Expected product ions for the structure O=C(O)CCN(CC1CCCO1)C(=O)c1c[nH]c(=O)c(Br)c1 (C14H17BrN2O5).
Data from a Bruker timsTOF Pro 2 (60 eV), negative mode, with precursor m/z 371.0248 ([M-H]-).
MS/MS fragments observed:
- below 5%: 121.016 192.065
- 5-30%: 91.030 134.011 148.028 171.939 219.077
- above 30% of base peak: 78.919
CCS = 178.2
